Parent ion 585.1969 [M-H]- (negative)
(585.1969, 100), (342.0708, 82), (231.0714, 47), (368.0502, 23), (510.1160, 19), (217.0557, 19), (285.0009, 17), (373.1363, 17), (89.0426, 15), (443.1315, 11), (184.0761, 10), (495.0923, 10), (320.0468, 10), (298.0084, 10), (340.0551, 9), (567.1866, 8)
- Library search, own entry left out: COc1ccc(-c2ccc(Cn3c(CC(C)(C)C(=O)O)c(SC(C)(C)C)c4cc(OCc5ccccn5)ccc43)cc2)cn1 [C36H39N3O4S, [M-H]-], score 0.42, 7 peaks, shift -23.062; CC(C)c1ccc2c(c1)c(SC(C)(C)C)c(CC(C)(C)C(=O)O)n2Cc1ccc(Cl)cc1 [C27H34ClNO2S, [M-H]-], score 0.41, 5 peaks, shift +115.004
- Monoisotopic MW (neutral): 586.2057
- Based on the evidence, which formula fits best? C34H35ClN2O3S
- MS2 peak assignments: 567.1866 C34H32ClN2O2S-, 342.0708 C19H17ClNOS-, 89.0426 C4H9S-
- Losses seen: H2O (water) to 567.1866
- Rings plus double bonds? 18
- Report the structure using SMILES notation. CC(C)(C)Sc1c(CC(C)(C)C(=O)O)n(Cc2ccc(Cl)cc2)c2ccc(OCc3ccc4ccccc4n3)cc12
- Name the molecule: Quiflapon
- Which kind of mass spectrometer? Orbitrap ID-X
- Which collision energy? merged NCE 20/30/60
